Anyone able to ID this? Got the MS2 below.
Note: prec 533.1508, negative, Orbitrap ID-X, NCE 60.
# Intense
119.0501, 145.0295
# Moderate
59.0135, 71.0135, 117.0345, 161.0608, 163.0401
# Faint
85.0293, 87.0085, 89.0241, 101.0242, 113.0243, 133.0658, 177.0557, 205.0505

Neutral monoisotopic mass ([M+HCOO]-): 533.1508 - 44.9982 = 488.1526 Da
Candidates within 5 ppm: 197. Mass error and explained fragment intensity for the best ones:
C19H24N10O2S2 +0.2 ppm, 100%
C34H20N2O2 +0.2 ppm, 100%
C15H21FN10O8 -0.4 ppm, 100%
C27H25F4O2P -0.5 ppm, 100%
C21H28O13 -0.8 ppm, 100%
Coverage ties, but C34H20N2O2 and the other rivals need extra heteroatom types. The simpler C21H28O13 is right (-0.8 ppm; RDBE 8).
Fragment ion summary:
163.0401 C9H7O3-, loss of C13H22O12; coumarate
161.0608 C10H9O2-, loss of C12H20O13
145.0295 C9H5O2-, loss of C13H24O13
119.0501 C8H7O-, loss of C14H22O14
117.0345 C8H5O-, loss of C14H24O14
71.0135 C3H3O2-, loss of C19H26O13
59.0135 C2H3O2-, loss of C20H26O13; acetate or sugar cross-ring ion
Everything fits OCC1OC(CO)(OC2OC(COC(=O)C=Cc3ccc(O)cc3)C(O)C(O)C2O)C(O)C1O, a C21H28O13 molecule.
Note: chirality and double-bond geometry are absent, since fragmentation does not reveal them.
